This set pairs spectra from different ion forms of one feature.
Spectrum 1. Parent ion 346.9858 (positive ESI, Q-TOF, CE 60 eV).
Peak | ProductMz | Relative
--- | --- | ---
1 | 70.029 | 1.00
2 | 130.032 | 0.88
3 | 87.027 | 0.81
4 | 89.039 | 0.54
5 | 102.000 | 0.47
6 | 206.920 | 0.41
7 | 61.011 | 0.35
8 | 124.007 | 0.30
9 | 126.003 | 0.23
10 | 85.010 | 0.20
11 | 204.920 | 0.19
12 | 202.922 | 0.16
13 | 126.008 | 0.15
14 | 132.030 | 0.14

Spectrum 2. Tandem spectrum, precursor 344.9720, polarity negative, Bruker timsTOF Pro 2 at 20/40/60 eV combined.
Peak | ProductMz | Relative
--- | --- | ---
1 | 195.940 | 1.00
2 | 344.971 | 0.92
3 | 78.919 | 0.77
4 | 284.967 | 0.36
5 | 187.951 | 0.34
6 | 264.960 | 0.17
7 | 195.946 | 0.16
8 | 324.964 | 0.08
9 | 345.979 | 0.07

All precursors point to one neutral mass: 345.9785 from 346.9858 as [M+H]+, 345.9793 from 344.9720 as [M-H]-.
Formula: C12H12BrFN2O2S
Fragments: from the [M+H]+ precursor, 130.032 C5H8NOS+, 102.000 C3H4NOS+, 87.027 C4H7S+, 70.029 C3H4NO+, 61.011 C2H5S+
Smiles: O=C(Nc1cc(Br)ccc1F)C(=O)N1CCSCC1
